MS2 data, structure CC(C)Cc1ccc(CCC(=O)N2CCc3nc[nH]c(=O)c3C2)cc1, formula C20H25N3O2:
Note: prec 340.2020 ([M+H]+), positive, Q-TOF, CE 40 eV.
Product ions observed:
s [over 30%]: m/z 108.045 [C6H6NO+]; 123.056 [C6H7N2O+]
m [5 to 30%]: m/z 80.050 [C5H6N+]; 91.055 [C7H7+]; 105.070 [C8H9+]; 125.072 [C6H9N2O+]; 135.056 [C7H7N2O+]; 147.118 [C11H15+]; 152.083 [C7H10N3O+]; 161.133 [C12H17+]
w [up to 5%]: m/z 107.061 [C6H7N2+]; 119.086 [C9H11+]; 126.056; 133.066 [C9H9O+]
Ion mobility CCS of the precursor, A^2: 178.8
